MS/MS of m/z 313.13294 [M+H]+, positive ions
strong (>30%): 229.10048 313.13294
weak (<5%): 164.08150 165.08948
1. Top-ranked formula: C13H20N4O3S
2. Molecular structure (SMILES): N1(C(=O)C2CN(Cc3nnc(C)o3)CCO2)CCSCC1
3. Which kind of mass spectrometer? Orbitrap ID-X
4. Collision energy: NCE 20%
